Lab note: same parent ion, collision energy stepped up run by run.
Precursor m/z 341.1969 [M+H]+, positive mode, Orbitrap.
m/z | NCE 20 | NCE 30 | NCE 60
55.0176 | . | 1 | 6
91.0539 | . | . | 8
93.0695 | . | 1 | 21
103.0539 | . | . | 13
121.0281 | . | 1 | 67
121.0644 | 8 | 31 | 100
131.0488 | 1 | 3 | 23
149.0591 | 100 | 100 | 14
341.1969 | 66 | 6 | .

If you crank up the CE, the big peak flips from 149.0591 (C9H9O2+) to 121.0644 (C8H9O+).
fragments	149.0591 C9H9O2+, 131.0488 C9H7O+, 121.0644 C8H9O+, 121.0281 C7H5O2+, 103.0539 C8H7+, 93.0695 C7H9+
formula	C19H24N4O2
name	4-(5-CYCLOPROPYL-4H-1,2,4-TRIAZOL-3-YL)-1-(2-ETHOXYBENZOYL)PIPERIDINE
smiles	CCOc1ccccc1C(=O)N1CCC(c2nc(C3CC3)n[nH]2)CC1
